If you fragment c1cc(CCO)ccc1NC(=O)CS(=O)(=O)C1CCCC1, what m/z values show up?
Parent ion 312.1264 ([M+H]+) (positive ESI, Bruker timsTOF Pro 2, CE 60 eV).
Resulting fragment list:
77.039 = 367 "C6H5+"
91.054 = 287 "C7H7+"
103.055 = 416 "C8H7+"
105.070 = 1000 "C8H9+"
106.067 = 389
117.070 = 200
118.065 = 178 "C8H8N+"
120.081 = 396 "C8H10N+"
Ion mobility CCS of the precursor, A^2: 177.2
